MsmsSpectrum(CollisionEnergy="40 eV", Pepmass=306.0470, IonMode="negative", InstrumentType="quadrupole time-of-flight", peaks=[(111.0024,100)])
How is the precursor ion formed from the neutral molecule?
[M-H]-
Top-ranked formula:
C14H14ClN3OS
Identify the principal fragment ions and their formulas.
111.0024 C4H3N2S-
Which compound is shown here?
N-(3-chloro-4-methylphenyl)-3-(pyrimidin-2-ylsulfanyl)propanamide
Give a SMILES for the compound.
Cc1ccc(NC(=O)CCSc2ncccn2)cc1Cl
